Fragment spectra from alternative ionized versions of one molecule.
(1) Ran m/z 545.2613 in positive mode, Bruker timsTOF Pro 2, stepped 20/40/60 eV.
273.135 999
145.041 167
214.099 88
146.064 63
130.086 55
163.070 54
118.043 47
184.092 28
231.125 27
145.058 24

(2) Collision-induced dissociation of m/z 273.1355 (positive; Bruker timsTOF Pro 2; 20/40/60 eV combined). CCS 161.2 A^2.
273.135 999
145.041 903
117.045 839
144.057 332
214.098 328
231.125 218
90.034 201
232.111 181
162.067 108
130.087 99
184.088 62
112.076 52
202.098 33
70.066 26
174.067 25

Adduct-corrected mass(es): 272.1270 from 545.2613 as [2M+H]+; 272.1282 from 273.1355 as [M+H]+.
1. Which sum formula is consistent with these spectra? C14H16N4O2
2. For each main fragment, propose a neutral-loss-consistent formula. from the [2M+H]+ precursor, 273.135 C14H17N4O2+, 214.099 C12H12N3O+, 145.041 C8H5N2O+
3. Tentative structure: CC(=O)N1CC(C)(NC(=O)c2cc3cccn3cn2)C1
4. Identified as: N-(1-acetyl-3-methylazetidin-3-yl)pyrrolo[1,2-c]pyrimidine-3-carboxamide
